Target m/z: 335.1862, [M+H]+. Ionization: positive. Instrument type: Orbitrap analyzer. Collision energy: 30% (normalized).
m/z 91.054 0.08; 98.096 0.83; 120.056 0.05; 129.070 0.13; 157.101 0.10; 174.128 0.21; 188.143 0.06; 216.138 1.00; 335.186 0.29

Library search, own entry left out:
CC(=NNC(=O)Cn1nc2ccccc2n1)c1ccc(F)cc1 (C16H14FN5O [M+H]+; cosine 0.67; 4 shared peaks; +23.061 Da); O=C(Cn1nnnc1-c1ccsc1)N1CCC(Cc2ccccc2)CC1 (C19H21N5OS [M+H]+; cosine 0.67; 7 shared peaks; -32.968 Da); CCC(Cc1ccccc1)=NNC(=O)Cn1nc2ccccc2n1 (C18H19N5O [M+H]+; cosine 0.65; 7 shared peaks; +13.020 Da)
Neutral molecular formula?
C20H22N4O
MS2 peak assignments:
216.138 C14H18NO+; 174.128 C12H16N+; 157.101 C12H13+; 129.070 C10H9+; 98.096 C6H12N+
Interpret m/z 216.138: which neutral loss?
C6H5N3
Proposed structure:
O=C(Cn1nnc2ccccc21)N1CCCCCC1c1ccccc1
